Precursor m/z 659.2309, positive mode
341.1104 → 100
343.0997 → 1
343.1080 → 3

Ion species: [2M+Na]+
Monoisotopic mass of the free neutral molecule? 318.1214
Top-ranked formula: C14H20F2N2O2S
Interpreted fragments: 341.1104 C14H20F2N2NaO2S+
RDBE: 5
Instrument: Bruker timsTOF Pro 2
Collision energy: 40 eV
CCS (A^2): 243.8
